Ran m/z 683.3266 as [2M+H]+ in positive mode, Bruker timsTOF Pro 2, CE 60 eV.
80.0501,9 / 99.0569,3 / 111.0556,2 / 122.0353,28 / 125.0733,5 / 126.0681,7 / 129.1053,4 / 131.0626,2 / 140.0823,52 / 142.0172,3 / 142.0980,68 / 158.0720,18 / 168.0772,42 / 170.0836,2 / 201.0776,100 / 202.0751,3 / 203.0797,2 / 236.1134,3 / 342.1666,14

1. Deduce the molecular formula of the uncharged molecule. C16H19N7O2
2. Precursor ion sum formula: C32H39N14O4+
3. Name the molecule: 3-oxo-N-{1-[(pyridin-4-yl)methyl]-1H-pyrazol-3-yl}-octahydroimidazo[1,5-a]pyrazine-7-carboxamide
4. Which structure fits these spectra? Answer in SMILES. O=C(Nc1ccn(Cc2ccncc2)n1)N1CCN2C(=O)NCC2C1
